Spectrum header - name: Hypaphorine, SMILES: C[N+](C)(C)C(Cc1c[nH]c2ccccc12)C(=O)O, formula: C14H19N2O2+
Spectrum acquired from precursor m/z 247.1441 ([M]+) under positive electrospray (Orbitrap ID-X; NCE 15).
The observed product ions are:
60.081 : 59, 146.060 : 5, 188.071 : 100, 247.145 : 10
